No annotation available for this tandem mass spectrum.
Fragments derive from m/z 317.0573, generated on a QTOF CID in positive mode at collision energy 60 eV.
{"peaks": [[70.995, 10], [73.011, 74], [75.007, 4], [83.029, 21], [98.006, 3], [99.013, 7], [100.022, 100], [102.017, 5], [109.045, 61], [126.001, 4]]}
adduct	[M+H]+
neutral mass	316.0493
precursor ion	C13H12F3N2O2S+
fragments	126.001 C5H4NOS+, 100.022 C4H6NS+, 99.013 C4H5NS+, 98.006 C4H4NS+
formula	C13H11F3N2O2S
rdbe	8
groups	amide, benzene ring, thiazole, trifluoromethyl
smiles	Cc1ncsc1C(=O)NCc1ccccc1OC(F)(F)F
